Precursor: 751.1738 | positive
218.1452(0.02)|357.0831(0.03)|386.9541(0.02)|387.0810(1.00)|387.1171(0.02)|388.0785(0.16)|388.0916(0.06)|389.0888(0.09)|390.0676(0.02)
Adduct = [2M+Na]+
Neutral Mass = 364.0915
Formula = C17H20N2O3S2
Instrument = Bruker timsTOF Pro 2
Collision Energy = 60 eV
Ccs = 275.9
